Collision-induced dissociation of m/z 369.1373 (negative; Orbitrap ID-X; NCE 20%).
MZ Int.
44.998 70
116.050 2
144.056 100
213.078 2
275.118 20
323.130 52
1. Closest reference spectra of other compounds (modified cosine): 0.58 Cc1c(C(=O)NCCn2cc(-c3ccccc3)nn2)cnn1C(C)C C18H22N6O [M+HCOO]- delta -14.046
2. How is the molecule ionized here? [M+HCOO]-
3. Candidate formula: C18H17FN4O
4. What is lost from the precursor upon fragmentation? CH2O2 (formic acid from the adduct) to 323.130
5. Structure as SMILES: c1(C)cccc(C(=O)NCCn2cc(-c3ccccc3)nn2)c1F
